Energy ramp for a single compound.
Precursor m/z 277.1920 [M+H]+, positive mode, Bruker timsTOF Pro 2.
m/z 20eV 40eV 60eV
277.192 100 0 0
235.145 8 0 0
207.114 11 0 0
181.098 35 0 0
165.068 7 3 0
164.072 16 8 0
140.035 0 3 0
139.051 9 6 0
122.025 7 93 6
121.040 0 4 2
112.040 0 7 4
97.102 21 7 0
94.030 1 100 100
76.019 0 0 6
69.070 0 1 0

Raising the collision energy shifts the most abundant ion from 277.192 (C16H25N2O2+) to 94.030 (C5H4NO+).
FRAGMENTS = 207.114 C11H15N2O2+; 181.098 C9H13N2O2+; 164.072 C9H10NO2+; 122.025 C6H4NO2+; 97.102 C7H13+; 94.030 C5H4NO+
FORMULA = C16H24N2O2
SMILES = CC(C)Oc1ccc(C(=O)N2C(C)CCC2(C)C)nc1
